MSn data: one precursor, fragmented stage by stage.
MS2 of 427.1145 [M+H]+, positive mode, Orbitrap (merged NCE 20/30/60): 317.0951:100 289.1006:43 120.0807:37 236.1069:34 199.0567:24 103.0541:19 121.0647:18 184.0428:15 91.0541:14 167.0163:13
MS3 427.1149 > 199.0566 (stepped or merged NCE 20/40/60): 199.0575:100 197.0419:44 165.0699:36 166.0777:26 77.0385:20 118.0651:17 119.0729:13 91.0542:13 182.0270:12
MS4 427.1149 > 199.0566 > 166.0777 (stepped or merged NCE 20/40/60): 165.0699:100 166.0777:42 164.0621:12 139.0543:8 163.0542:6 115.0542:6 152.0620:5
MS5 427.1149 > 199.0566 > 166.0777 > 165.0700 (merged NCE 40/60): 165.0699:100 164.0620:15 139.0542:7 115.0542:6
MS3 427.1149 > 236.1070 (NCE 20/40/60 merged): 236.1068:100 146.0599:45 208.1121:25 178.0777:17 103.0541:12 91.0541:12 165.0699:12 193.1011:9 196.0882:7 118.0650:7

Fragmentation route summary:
C22H23N2O3S2+ -(C6H9NO2S2)-> C16H14NO+
formula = C22H22N2O3S2
class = Benzenesulfonamides
smiles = NS(=O)(=O)c1ccc(CCNC(=O)C(Sc2ccccc2)c2ccccc2)cc1
